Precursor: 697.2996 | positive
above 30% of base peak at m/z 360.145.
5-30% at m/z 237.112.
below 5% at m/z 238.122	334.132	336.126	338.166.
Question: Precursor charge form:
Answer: [2M+Na]+
Question: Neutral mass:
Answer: 337.1550
Question: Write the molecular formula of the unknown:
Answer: C15H20FN5O3
Question: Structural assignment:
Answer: C1(CN(C)C(=O)NCc2ccoc2)CC(F)CN1c1nnc(C)o1
Question: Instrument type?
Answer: Bruker timsTOF Pro 2
Question: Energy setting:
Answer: stepped 20/40/60 eV
Question: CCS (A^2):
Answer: 253.5
